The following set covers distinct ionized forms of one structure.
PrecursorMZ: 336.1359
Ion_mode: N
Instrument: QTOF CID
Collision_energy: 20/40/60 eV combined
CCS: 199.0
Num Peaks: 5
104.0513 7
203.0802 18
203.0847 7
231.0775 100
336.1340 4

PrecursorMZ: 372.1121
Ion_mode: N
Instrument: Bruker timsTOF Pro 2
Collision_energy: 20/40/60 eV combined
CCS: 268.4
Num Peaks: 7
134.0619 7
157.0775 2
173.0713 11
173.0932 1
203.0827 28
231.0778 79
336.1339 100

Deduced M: 337.1432 from 336.1359 as [M-H]-; 337.1427 from 372.1121 as [M+Cl]-.
formula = C19H19N3O3
fragments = from the [M+Cl]- precursor, 336.1339 C19H18N3O3-, 231.0778 C12H11N2O3-, 203.0827 C11H11N2O2-, 173.0713 C10H9N2O-, 134.0619 C8H8NO-
smiles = C1C(C(=O)Nc2cnc3c(c2)COCC3)CC(=O)N1c1ccccc1
